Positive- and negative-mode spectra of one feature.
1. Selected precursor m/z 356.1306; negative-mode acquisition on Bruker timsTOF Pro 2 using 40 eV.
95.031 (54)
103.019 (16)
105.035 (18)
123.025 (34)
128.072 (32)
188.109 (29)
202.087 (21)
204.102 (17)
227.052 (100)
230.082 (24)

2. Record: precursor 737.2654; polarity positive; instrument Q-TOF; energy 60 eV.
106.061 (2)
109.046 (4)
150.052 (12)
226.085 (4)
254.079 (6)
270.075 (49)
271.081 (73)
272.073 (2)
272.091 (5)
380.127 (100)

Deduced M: 357.1379 from 356.1306 as [M-H]-, 357.1381 from 737.2654 as [2M+Na]+.
Formula	C20H20FNO4
Fragments	from the [M-H]- precursor, 230.082 C13H12NO3-, 227.052 C14H8FO2-, 128.072 C6H10NO2-, 123.025 C7H4FO-, 95.031 C6H4F-
Smiles	O=C(O)C1CCN(C(=O)c2ccccc2OCc2ccc(F)cc2)CC1
